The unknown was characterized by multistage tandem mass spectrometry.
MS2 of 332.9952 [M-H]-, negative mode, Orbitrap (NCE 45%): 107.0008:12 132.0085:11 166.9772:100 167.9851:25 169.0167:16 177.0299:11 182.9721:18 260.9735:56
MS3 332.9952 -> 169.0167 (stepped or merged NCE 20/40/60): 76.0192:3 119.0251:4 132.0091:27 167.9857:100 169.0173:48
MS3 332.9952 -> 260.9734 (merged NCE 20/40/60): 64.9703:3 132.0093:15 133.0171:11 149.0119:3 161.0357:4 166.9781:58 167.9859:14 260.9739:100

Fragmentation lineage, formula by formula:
C11H10ClN2O6S- -(C3H4O2)-> C8H6ClN2O4S-
- Elemental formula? C11H11ClN2O6S
- Structural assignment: CN(CCC(=O)O)S(=O)(=O)c1cc2oc(=O)[nH]c2cc1Cl
- Name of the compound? 3-(N-methyl-5-chloro-2-oxo-2,3-dihydro-1,3-benzoxazole-6-sulfonamido)propanoic acid
